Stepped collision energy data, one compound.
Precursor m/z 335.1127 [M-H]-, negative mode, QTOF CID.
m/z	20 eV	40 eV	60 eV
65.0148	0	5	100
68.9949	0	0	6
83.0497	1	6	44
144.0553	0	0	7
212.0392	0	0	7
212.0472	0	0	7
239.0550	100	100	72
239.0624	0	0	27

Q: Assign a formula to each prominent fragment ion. 239.0550 C10H6F3N4-, 83.0497 C5H7O-
What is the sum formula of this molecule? C16H15F3N4O
Connectivity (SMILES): OC12CCN(c3cc(C(F)(F)F)nc(-c4ccncc4)n3)CC1C2
Assigned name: rac-(1R,6R)-3-[2-(pyridin-4-yl)-6-(trifluoromethyl)pyrimidin-4-yl]-3-azabicyclo[4.1.0]heptan-6-ol
